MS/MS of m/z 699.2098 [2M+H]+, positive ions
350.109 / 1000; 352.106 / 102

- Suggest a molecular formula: C15H16FN5O2S
- Double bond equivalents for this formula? 10
- Instrument: Bruker timsTOF Pro 2
- Energy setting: 40 eV
- Collision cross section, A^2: 232.5
